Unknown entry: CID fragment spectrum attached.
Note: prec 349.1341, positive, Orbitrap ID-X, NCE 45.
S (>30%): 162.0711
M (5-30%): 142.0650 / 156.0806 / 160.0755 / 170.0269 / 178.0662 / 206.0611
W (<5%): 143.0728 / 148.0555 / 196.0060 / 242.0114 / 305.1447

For [M+H]+ the neutral molecule weighs 349.1341 - 1.0073 = 348.1268.
44 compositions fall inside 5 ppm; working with C21H17FN2O2 (-1.7 ppm; RDBE 14).
Observed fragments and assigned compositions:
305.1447 C20H18FN2+, loss of carbon dioxide (CO2)
206.0611 C11H9FNO2+, loss of C10H9N
178.0662 C10H9FNO+, loss of C11H9NO
162.0711 C10H9FN+, loss of C11H9NO2
160.0755 C10H10NO+, loss of C11H8FNO
156.0806 C11H10N+, loss of C10H8FNO2
142.0650 C10H8N+, loss of C11H10FNO2
Substructures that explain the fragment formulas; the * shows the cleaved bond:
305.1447 *Cn1c(C)c(Cc2ccc3ccccc3n2)c2cc(F)ccc21
206.0611 *c1c(C)n(CC(=O)O)c2ccc(F)cc12
142.0650 *Cc1ccc2ccccc2n1
Formula C21H17FN2O2 - structure Cc1c(Cc2ccc3ccccc3n2)c2cc(F)ccc2n1CC(=O)O.
